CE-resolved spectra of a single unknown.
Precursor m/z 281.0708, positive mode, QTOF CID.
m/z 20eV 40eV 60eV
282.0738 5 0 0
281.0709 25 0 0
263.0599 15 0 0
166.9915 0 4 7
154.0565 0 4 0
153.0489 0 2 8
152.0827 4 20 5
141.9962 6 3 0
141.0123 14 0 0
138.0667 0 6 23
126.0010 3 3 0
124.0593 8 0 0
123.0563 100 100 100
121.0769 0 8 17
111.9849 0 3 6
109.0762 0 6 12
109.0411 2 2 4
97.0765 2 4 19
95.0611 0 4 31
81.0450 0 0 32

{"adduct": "[M+H]+", "fragments": "263.0599 C11H11N4O2S+; 152.0827 C7H10N3O+; 141.0123 C5H5N2OS+; 138.0667 C6H8N3O+; 123.0563 C6H7N2O+; 97.0765 C5H9N2+; 95.0611 C5H7N2+; 81.0450 C4H5N2+", "formula": "C11H12N4O3S", "name": "2-{[(1,3-dimethyl-1H-pyrazol-5-yl)formamido]methyl}-1,3-thiazole-4-carboxylic acid", "smiles": "Cc1cc(C(=O)NCc2nc(C(=O)O)cs2)n(C)n1"}
